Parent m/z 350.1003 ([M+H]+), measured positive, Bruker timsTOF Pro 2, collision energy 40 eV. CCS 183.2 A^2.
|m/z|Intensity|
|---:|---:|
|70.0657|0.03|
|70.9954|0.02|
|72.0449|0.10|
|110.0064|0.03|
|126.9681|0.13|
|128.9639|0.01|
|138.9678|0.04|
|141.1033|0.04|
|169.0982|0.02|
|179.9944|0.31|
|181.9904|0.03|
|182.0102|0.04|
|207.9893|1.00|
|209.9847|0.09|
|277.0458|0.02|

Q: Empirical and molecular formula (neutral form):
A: C16H19N3O2S2
Q: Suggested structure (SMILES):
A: Cc1nc(-c2cccs2)sc1C(=O)N1CCCC1C(=O)N(C)C
